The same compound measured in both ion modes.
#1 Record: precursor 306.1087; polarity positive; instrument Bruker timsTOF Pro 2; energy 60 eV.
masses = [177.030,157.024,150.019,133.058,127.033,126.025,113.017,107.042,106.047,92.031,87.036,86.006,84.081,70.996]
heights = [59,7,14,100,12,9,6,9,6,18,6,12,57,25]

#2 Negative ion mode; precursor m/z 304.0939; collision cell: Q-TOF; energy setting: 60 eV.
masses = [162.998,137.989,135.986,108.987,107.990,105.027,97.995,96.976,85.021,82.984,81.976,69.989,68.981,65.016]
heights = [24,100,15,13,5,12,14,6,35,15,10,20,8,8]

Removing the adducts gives 305.1014 from 306.1087 as [M+H]+, 305.1012 from 304.0939 as [M-H]-.
Formula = C12H17F2N3O2S
Fragments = from the [M-H]- precursor, 162.998 C7H3N2OS-, 137.989 C5H2N2OS-, 135.986 C6H2NOS-, 97.995 C3H2N2S-, 82.984 C3HNS-
Smiles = O=C(Cc1csc(NCC(F)F)n1)N1CCCC(O)C1
